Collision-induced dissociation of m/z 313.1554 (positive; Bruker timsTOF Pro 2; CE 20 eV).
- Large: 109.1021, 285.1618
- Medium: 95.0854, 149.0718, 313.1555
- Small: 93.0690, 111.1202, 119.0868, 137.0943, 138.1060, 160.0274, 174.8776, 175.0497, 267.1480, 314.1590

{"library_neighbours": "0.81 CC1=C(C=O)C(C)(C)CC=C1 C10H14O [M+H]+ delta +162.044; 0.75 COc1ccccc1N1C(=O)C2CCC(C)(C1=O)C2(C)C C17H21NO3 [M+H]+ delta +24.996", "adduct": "[M+H-H2O]+", "formula": "C18H22N2O4", "precursor_ion": "C18H21N2O3+", "smiles": "COc1ccc(C#N)cc1NC(=O)CC1(C(=O)O)CCCCCC1"}
